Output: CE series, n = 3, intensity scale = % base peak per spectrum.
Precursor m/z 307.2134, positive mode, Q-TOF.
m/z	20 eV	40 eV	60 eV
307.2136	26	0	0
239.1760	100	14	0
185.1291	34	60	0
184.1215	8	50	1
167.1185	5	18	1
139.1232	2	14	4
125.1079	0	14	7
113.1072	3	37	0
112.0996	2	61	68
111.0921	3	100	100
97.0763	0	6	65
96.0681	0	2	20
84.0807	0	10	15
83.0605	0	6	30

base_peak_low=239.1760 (C13H23N2O2+); base_peak_high=111.0921 (C6H11N2+)
{"adduct": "[M+H]+", "formula": "C16H26N4O2", "smiles": "C(C)(OCC1CC1)C(=O)N1CCN(CC)C(c2ncc[nH]2)C1"}
